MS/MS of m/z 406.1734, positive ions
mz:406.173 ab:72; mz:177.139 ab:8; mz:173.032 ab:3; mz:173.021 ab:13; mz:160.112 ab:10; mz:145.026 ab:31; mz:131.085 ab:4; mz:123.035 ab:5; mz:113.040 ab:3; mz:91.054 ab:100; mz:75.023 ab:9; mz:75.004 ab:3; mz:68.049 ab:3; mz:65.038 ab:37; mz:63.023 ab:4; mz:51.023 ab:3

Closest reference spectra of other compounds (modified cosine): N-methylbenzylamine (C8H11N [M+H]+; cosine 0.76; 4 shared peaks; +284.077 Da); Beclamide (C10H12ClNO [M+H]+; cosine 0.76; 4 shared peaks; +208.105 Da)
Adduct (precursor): [M+H]+
MONOISOTOPIC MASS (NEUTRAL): 405.1664
Neutral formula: C21H22F3N3O2
Fragment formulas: 145.026 C7H4F3+, 91.054 C7H7+, 65.038 C5H5+
Functional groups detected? amide; tertiary amine; benzene ring; pyrrolidine; trifluoromethyl
Deduced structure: C(F)(F)(F)c1cccc(C(=O)NCC(=O)NC2CCN(Cc3ccccc3)C2)c1
Which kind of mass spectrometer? Orbitrap ID-X, MSn scans merged into one pseudo-MS2
Collision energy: stepped or merged NCE 20/40/45/60
